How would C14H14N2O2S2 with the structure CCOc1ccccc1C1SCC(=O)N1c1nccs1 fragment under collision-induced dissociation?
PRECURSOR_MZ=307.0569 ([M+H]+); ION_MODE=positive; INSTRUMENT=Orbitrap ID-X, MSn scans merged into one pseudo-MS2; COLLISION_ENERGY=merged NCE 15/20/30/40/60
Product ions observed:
mz=58.9949 | height=16
mz=105.0697 | height=60
mz=111.0010 | height=27
mz=113.0167 | height=61
mz=126.9959 | height=27
mz=127.0323 | height=22
mz=129.0116 | height=39
mz=133.0647 | height=15
mz=156.9887 | height=98
mz=184.9837 | height=100
mz=233.0743 | height=27
mz=307.0569 | height=63
